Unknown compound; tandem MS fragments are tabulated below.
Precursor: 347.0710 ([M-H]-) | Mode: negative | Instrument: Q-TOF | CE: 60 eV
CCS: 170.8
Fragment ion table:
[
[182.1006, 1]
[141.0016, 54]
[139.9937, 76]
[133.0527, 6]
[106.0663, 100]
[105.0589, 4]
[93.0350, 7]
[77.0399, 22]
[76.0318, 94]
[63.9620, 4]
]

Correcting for [M-H]-, the parent compound comes out at 347.0710 + 1.0073 = 348.0783 Da.
Formula: C16H16N2O5S, +0.8 ppm, RDBE 10 (one of 113 candidates at 10 ppm).
Which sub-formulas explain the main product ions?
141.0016 C6H5O2S-, loss of C10H10N2O3
139.9937 C6H4O2S-, loss of C10H11N2O3
106.0663 C7H8N-, loss of C9H7NO5S
77.0399 C6H5-, loss of C10H10N2O5S
76.0318 C6H4-, loss of C10H11N2O5S
Structure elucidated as CNC(=O)c1ccc(S(=O)(=O)Nc2cccc(CC(=O)O)c2)cc1; its formula is C16H16N2O5S.
